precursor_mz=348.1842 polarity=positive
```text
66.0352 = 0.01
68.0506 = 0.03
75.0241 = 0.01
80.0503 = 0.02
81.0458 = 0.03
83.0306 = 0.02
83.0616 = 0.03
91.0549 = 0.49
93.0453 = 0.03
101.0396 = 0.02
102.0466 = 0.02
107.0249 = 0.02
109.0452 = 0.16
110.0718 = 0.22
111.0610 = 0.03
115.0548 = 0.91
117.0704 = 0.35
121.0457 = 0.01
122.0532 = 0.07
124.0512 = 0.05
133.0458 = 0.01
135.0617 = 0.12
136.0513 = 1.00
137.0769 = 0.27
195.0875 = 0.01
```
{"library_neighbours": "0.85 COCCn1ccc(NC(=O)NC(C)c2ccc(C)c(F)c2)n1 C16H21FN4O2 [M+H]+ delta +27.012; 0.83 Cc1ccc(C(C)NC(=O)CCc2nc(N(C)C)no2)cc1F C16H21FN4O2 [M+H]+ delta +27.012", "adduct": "[M+H]+", "candidate_formulas": "C9H24ClF2N9O (+2.5 ppm), C17H25N5OS (-3.0 ppm), C11H24F3N5O4 (-3.2 ppm), C17H22FN5O2 (+3.4 ppm); 37 CHNOPSFCl formulas within 10 ppm", "formula": "C17H22FN5O2", "fragments": "137.0769 C9H10F+; 117.0704 C9H9+; 110.0718 C5H8N3+", "smiles": "CNC(=O)Cn1nc(NC(=O)NC(C)c2ccc(C)c(F)c2)cc1C", "instrument": "Bruker timsTOF Pro 2", "collision_energy": "60 eV", "ccs": "187.9"}
